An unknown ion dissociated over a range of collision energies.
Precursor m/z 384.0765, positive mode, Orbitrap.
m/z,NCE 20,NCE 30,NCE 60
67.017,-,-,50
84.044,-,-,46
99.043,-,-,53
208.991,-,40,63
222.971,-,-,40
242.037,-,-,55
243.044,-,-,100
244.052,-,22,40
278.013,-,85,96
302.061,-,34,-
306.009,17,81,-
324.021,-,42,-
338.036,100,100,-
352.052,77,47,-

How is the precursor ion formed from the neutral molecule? [M+H]+. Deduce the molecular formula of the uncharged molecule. C18H19Cl2NO4. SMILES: CCOC(=O)C1=C(C)NC(C)=C(C(=O)OC)C1c1cccc(Cl)c1Cl. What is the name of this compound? felodipine.
